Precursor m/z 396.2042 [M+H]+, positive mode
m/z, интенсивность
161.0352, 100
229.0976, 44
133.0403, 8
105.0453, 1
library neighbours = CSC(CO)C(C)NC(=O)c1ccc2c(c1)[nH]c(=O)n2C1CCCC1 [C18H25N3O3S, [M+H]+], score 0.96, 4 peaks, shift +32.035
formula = C21H25N5O3
fragments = 229.0976 C13H13N2O2+; 161.0352 C8H5N2O2+; 133.0403 C7H5N2O+
smiles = Cc1nc(C2(NC(=O)c3ccc4c(c3)[nH]c(=O)n4C3CCCC3)CCCC2)no1
instrument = Bruker timsTOF Pro 2
collision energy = 40 eV
